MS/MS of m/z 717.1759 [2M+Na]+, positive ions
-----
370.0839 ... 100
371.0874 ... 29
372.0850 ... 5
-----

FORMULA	C16H17N3O4S
INSTRUMENT	Bruker timsTOF Pro 2
COLLISION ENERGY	20/40/60 eV combined
CCS	243.1
